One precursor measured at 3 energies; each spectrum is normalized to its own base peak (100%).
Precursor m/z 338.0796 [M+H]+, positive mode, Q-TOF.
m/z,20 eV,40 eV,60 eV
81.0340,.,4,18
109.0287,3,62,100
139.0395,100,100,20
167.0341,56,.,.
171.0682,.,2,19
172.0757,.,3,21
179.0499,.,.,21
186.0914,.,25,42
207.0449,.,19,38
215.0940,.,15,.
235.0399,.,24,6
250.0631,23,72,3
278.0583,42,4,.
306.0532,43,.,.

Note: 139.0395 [C7H7O3+] is the top peak at low CE, replaced by 109.0287 [C6H5O2+] once the energy is high.
- What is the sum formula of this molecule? C16H16ClNO5
- Tentative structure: COC(=O)Cc1occc1C(=O)N(C)c1ccc(OC)c(Cl)c1
